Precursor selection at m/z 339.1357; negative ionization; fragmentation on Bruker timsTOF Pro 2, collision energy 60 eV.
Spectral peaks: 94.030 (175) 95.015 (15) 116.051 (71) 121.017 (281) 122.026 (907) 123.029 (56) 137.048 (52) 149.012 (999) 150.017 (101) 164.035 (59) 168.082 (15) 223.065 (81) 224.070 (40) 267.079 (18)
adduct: [M-H]-
formula: C19H20N2O4
smiles: COc1ccc(NC(=O)C2Cc3ccccc3N2C(C)=O)cc1OC
